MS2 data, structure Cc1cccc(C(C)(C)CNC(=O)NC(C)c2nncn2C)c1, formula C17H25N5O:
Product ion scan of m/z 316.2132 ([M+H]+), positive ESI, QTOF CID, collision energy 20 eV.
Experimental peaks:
# > 30 %
84.057 [C3H6N3+], 127.098 [C5H11N4+], 153.078 [C6H9N4O+]
# 5–30 %
110.072 [C5H8N3+], 147.118 [C11H15+], 164.144 [C11H18N+], 316.213 [C17H26N5O+]
CCS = 172.9
